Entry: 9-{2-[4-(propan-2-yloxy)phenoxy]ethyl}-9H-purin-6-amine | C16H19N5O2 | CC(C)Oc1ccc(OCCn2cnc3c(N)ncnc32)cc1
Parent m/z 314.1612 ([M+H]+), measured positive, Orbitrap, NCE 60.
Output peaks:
mz,intensity,formula
81.0696,31,C6H9+
108.0428,63,
135.0537,999,C5H5N5+
136.0616,102,C5H6N5+
148.0617,50,C6H6N5+
162.0772,144,C7H8N5+
163.0851,63,C7H9N5+
